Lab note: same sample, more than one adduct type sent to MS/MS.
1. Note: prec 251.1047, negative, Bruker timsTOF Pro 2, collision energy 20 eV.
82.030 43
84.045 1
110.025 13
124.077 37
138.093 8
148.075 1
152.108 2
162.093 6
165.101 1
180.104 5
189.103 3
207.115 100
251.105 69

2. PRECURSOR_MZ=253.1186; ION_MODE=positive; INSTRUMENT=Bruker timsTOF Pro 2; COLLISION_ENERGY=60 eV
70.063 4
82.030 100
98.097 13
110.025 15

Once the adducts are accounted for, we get 252.1120 from 251.1047 as [M-H]-, 252.1113 from 253.1186 as [M+H]+.
Predicted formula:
C12H16N2O4
Top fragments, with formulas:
from the [M-H]- precursor, 207.115 C11H15N2O2-; 138.093 C8H12NO-; 124.077 C7H10NO-; 110.025 C5H4NO2-; 82.030 C4H4NO-
Structure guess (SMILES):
Cc1ncoc1C(=O)N1CCCC(C)C1C(=O)O
